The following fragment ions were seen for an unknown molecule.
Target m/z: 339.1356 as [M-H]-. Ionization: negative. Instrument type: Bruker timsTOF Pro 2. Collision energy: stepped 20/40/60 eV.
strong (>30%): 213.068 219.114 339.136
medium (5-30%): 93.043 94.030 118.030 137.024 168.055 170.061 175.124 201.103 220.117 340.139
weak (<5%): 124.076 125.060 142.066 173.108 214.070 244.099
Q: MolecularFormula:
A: C19H20N2O4
Q: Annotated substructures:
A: carboxylic acid, amide, benzene ring, pyridine
Q: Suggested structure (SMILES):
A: O=C(NC1CCC(C(=O)O)CC1)c1ccccc1Oc1cccnc1
